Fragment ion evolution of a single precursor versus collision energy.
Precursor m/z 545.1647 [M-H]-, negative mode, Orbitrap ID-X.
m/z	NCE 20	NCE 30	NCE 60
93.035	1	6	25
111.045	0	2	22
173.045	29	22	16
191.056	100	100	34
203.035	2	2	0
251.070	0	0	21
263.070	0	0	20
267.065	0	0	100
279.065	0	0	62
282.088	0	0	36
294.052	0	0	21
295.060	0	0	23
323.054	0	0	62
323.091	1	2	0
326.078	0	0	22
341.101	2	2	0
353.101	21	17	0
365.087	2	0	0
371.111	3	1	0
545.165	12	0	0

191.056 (C7H11O6-) dominates at low energy and 267.065 (C16H11O4-) at high energy.
{"fragments": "353.101 C20H17O6-, 326.078 C18H14O6-, 295.060 C17H11O5-, 294.052 C17H10O5-, 282.088 C17H14O4-, 279.065 C17H11O4-, 267.065 C16H11O4-, 263.070 C17H11O3-", "formula": "C27H30O12", "class": "Phenylpropanoids and polyketides > 2-arylbenzofuran flavonoids", "smiles": "COc1cc(C2Oc3c(OC)cc(C=CC(=O)OC4CC(O)(C(=O)O)CC(O)C4O)cc3C2CO)ccc1O"}
